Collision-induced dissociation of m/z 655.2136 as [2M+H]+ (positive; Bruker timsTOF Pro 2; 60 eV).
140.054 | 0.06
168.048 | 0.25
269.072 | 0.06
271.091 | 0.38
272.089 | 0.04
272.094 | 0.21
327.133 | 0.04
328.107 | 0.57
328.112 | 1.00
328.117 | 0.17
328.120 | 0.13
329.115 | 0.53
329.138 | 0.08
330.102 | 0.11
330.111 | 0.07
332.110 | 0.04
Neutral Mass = 327.1041
Formula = C17H17N3O2S
Fragments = 271.091 C15H15N2OS+
Smiles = CCc1c(C)sc2nc(-c3cccc(C(=O)NC)c3)[nH]c(=O)c12
